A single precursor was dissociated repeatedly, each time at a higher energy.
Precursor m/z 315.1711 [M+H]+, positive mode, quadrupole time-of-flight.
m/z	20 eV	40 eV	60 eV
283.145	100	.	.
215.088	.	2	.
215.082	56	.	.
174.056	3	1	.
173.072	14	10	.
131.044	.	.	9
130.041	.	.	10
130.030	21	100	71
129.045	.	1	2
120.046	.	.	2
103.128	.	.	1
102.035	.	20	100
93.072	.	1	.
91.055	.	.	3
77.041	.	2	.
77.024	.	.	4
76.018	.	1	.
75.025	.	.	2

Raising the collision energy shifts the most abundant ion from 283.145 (C17H19N2O2+) to 102.035 (C7H4N+).
fragments: 283.145 C17H19N2O2+; 215.082 C12H11N2O2+; 173.072 C10H9N2O+; 130.030 C8H4NO+; 102.035 C7H4N+
formula: C18H22N2O3
smiles: COC1CCCC1C1COCCN1C(=O)c1ccc(C#N)cc1
